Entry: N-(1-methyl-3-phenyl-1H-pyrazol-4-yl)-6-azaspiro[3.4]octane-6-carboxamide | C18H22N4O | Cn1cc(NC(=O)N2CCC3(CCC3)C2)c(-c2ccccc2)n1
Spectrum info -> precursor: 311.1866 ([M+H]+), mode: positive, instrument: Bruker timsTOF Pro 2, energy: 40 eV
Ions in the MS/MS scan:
200.0823, 100% C11H10N3O+;
182.0720, 46% C11H8N3+;
183.0694, 8% C10H7N4+;
159.0559, 6%;
95.0857, 4% C7H11+;
132.0450, 3%;
185.0595, 3% C10H7N3O+;
145.0767, 3% C9H9N2+;
155.0615, 3% C10H7N2+;
167.0481, 3%;
130.0296, 3%;
173.0719, 2%
Collision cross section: 182.5
